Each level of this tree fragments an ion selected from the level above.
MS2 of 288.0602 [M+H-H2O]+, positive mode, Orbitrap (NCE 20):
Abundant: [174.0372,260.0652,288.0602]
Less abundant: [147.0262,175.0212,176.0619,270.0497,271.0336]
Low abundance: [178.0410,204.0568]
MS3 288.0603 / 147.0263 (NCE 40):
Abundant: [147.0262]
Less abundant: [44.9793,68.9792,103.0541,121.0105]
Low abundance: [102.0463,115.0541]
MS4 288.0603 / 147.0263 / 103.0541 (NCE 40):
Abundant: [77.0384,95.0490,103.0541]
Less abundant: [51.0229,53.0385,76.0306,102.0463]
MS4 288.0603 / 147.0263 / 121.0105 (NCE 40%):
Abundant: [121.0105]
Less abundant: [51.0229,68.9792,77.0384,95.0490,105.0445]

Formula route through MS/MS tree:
C14H11FN3OS+, minus C5H4FN3O gives C9H7S+, minus CS gives C8H7+
C14H11FN3OS+, minus C5H4FN3O gives C9H7S+, minus C2H2 gives C7H5S+
Formula: C14H12FN3O2S
Smiles: OC(CNc1ncc(F)cn1)(c1ccoc1)c1cccs1
